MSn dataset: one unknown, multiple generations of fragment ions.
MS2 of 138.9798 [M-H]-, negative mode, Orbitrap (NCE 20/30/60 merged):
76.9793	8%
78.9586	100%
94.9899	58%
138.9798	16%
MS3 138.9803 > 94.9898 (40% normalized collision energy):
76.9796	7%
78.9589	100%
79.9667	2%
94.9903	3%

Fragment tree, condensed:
C2H4O5P- -(CO2)-> CH4O3P-
- Molecular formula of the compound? C2H5O5P
- Resolved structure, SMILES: O=C(O)CP(=O)(O)O
- So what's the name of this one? Phosphonoacetic acid
